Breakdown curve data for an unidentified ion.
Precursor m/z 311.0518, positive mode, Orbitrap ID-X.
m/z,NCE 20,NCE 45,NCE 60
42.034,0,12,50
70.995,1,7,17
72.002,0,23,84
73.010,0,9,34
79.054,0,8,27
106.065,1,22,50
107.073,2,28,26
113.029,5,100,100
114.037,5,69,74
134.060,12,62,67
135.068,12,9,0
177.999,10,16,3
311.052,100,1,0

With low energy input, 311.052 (C13H15N2O3S2+) is the prominent product ion; with high energy input, 113.029 (C5H7NS+) is.
Adduct: [M+H]+
Fragments: 177.999 C5H8NO2S2+; 135.068 C8H9NO+; 134.060 C8H8NO+; 114.037 C5H8NS+; 113.029 C5H7NS+; 107.073 C7H9N+; 106.065 C7H8N+; 79.054 C6H7+
Formula: C13H14N2O3S2
Smiles: Cc1nc(C)c(S(=O)(=O)Nc2ccc3c(c2)COC3)s1
